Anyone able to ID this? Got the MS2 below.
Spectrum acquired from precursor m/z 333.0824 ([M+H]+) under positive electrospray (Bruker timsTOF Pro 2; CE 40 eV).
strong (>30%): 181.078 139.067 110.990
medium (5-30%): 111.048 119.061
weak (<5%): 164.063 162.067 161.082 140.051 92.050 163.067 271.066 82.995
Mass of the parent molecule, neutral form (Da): 332.0743
Single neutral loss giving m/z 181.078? C6H4N2OS
What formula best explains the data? C15H13FN4O2S
Structure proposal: CC(=O)Nc1ccc(F)c(NCc2noc(-c3ccsc3)n2)c1
